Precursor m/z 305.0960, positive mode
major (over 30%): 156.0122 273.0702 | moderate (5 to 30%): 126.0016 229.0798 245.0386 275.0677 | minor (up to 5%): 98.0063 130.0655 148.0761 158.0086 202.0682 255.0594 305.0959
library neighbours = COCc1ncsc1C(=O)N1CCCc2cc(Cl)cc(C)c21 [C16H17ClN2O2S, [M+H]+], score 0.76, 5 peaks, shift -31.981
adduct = [M+H]+
formula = C15H16N2O3S
neutral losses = CH4O (methanol) to 273.0702
rdbe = 9
name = 1-[4-(methoxymethyl)-1,3-thiazole-5-carbonyl]-1,2,3,4-tetrahydroquinolin-8-ol
smiles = COCc1ncsc1C(=O)N1CCCc2cccc(O)c21
instrument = Bruker timsTOF Pro 2
collision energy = 20 eV
ccs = 162.0
